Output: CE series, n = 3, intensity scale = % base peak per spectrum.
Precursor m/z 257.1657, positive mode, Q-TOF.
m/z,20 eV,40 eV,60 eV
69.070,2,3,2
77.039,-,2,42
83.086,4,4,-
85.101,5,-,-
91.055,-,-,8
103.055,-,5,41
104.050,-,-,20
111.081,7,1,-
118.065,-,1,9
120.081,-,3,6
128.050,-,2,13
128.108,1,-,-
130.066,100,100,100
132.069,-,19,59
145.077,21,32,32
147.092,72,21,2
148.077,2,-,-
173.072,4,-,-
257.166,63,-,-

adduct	[M+H]+
fragments	147.092 C9H11N2+; 145.077 C9H9N2+; 132.069 C8H8N2+; 130.066 C9H8N+; 128.050 C9H6N+; 77.039 C6H5+
formula	C16H20N2O
smiles	C=CC(C)(C)CC(=O)Nc1c(C)[nH]c2ccccc12
